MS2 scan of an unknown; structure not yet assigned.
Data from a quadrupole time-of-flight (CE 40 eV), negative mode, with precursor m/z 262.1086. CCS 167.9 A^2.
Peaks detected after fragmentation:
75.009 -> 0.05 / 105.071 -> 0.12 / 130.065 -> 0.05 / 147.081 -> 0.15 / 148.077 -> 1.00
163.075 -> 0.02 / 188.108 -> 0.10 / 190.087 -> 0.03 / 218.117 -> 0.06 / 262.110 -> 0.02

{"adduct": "[M-H]-", "neutral_mass": "263.1158", "precursor_ion": "C14H16NO4-", "fragments": "218.117 C13H16NO2-; 188.108 C12H14NO-; 148.077 C9H10NO-; 147.081 C10H11O-; 130.065 C9H8N-; 105.071 C8H9-; 75.009 C2H3O3-", "neutral_losses": "CO2 (carbon dioxide) to 218.117", "formula": "C14H17NO4", "rdbe": "7", "groups": "carboxylic acid, amide, benzene ring", "smiles": "c1cc(C(=O)NC2CCOC2C(=O)O)cc(C)c1C"}
